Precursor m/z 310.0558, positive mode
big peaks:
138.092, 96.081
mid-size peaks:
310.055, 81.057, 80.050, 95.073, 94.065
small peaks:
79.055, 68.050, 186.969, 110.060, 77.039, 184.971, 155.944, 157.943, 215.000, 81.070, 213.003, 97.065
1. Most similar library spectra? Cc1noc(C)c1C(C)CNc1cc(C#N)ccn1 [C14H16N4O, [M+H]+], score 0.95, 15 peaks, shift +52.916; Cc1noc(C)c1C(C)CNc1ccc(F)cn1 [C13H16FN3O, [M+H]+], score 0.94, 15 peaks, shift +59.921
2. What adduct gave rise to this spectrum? [M+H]+
3. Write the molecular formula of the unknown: C13H16BrN3O
4. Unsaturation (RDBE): 7
5. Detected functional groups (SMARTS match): pyridine; aryl bromide
6. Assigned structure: Cc1noc(C)c1C(C)CNc1ccc(Br)cn1
7. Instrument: Bruker timsTOF Pro 2
8. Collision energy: 20/40/60 eV combined
9. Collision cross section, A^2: 159.4
